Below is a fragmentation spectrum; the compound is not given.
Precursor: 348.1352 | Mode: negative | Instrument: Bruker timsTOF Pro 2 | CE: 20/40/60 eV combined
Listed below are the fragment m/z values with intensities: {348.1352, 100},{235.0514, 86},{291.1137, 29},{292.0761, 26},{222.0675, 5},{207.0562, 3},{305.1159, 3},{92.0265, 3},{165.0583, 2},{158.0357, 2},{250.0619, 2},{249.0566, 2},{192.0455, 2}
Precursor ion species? [M-H]-
Exact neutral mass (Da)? 349.1426
Q: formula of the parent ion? C20H18N3O3-
Give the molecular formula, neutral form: C20H19N3O3
Degree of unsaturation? 13
Annotated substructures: amide; benzene ring
Output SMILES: Cc1nnc(-c2ccc(NC(=O)c3ccc(OCC4CC4)cc3)cc2)o1
